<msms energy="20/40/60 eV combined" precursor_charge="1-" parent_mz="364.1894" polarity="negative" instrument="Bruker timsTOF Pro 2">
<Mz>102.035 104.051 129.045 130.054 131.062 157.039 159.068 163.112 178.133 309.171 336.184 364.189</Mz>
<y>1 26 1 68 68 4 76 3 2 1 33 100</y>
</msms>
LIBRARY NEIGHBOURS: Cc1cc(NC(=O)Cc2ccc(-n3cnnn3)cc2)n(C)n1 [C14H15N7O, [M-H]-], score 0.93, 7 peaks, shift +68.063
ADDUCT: [M-H]-
FORMULA: C19H23N7O
SMILES: Cn1nc(C2CCCCC2)cc1NC(=O)Cc1ccc(-n2cnnn2)cc1
